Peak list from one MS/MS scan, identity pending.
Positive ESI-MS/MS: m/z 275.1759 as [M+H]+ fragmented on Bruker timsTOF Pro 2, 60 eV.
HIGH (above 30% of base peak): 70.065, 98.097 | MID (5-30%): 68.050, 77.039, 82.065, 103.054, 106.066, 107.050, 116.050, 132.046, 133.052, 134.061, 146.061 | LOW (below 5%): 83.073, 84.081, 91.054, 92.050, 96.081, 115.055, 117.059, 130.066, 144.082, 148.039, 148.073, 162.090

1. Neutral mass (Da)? 274.1681
2. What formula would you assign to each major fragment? 98.097 C6H12N+; 77.039 C6H5+; 70.065 C4H8N+
3. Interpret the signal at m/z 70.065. C4H8N+
4. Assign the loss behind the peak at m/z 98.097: C10H11NO2
5. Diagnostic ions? 77.039 = phenyl
6. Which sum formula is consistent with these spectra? C16H22N2O2
7. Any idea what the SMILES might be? C(C(=O)N1CCCc2cccc(O)c21)N(CC)C1CC1
